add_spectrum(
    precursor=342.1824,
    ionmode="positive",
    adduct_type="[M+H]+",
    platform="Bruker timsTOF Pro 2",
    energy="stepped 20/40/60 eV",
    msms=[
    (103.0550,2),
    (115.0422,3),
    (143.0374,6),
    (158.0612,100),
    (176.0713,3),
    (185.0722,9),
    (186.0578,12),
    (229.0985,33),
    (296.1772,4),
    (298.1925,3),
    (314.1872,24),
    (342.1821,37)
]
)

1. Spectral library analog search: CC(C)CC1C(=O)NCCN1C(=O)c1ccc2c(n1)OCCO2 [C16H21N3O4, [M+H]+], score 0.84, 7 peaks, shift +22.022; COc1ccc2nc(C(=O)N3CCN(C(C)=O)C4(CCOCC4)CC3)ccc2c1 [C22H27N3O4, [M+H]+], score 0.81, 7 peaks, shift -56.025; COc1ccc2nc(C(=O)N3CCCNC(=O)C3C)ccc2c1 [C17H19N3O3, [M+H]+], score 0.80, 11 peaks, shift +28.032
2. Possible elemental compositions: C10H25FN7O3P (+3.1 ppm), C19H23N3O3 (+3.5 ppm), C17H20FN7 (-3.8 ppm); 41 CHNOPSFCl formulas within 10 ppm
3. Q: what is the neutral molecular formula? C19H23N3O3
4. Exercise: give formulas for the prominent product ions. 314.1872 C18H24N3O2+, 229.0985 C13H13N2O2+, 158.0612 C10H8NO+
5. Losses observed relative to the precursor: CO (carbon monoxide) to 314.1872
6. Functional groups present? amide, lactam, methoxy, benzene ring, pyridine, piperazine
7. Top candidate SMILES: COc1ccc2nc(C(=O)N3CCNC(=O)C3CC(C)C)ccc2c1
